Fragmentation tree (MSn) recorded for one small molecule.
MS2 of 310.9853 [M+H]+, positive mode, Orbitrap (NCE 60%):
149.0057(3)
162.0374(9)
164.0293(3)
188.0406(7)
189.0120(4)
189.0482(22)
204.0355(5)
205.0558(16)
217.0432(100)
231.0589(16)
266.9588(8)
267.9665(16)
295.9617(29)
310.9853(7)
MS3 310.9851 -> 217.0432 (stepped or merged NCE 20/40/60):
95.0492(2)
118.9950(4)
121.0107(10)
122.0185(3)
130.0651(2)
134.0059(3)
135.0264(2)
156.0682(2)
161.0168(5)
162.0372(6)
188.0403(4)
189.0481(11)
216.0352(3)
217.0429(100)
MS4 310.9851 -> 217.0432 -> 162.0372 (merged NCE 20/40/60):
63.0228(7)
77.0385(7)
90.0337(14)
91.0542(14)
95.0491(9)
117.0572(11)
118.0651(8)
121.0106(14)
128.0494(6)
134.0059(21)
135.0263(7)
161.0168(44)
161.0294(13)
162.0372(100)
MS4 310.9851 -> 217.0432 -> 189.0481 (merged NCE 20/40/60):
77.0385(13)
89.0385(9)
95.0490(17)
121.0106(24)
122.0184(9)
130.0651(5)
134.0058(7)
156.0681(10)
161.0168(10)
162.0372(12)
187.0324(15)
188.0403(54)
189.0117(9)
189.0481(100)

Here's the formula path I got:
C12H12BrN2OS+ -(CH3Br)-> C11H9N2OS+ -(C2HNO)-> C9H8NS+
C12H12BrN2OS+ -(CH3Br)-> C11H9N2OS+ -(CO)-> C10H9N2S+
1. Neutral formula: C12H11BrN2OS
2. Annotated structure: COc1ccc(C2=CSC3=NCCN23)cc1Br
